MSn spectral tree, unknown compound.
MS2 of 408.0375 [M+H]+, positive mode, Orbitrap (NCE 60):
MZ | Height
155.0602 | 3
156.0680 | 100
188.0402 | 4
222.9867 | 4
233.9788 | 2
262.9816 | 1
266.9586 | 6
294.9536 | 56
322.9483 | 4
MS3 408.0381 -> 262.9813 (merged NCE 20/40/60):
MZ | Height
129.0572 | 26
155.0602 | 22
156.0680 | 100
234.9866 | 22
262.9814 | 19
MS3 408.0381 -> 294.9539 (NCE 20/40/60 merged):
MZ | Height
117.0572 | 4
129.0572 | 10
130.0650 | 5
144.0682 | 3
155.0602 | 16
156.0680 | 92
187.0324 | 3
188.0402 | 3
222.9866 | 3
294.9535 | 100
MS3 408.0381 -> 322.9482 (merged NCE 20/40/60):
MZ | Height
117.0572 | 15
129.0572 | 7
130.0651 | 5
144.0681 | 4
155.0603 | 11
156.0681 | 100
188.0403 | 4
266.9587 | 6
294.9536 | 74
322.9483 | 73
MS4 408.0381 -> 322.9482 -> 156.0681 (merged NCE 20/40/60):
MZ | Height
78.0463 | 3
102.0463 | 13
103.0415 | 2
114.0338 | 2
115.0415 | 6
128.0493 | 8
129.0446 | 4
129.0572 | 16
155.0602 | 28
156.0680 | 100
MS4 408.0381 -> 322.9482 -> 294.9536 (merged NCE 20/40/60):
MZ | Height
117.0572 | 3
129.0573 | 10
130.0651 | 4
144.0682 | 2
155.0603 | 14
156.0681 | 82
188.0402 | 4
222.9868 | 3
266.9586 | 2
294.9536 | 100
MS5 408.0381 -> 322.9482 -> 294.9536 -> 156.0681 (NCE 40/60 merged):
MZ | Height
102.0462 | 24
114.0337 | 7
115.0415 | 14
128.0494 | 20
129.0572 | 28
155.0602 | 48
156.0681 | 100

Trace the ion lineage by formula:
C17H19BrN3O2S+ -(C6H11NO)-> C11H8BrN2OS+
C17H19BrN3O2S+ -(C5H11N)-> C12H8BrN2O2S+ -(CO)-> C11H8BrN2OS+
Q: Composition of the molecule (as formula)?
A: C17H18BrN3O2S
Q: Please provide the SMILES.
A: O=C(CSc1nccn(-c2ccc(Br)cc2)c1=O)NC1CCCC1
